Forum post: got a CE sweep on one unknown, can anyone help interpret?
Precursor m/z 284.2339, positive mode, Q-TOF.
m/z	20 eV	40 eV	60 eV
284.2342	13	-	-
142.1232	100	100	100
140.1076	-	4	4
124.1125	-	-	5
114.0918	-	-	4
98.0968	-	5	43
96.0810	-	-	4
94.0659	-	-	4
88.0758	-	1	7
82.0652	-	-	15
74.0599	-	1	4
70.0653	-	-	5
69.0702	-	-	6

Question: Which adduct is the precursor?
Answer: [M+H]+
Question: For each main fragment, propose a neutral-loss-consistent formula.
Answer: 142.1232 C8H16NO+, 98.0968 C6H12N+, 82.0652 C5H8N+
Question: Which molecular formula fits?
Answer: C15H29N3O2
Question: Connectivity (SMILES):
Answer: CN(CC(=O)NCC1CC1)CC1CCN(CCO)CC1
